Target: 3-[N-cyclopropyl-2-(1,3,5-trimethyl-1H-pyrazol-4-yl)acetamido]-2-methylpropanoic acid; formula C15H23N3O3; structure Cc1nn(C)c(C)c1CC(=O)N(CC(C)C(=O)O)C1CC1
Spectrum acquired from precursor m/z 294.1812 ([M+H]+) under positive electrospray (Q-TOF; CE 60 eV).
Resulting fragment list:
30-100%: 123.092 [C7H11N2+] 82.065 [C5H8N+]
5-30%: 151.087 [C8H11N2O+]
0-5%: 109.076 [C6H9N2+] 94.065 [C6H8N+] 80.050 [C5H6N+] 68.050 [C4H6N+]
CCS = 169.4
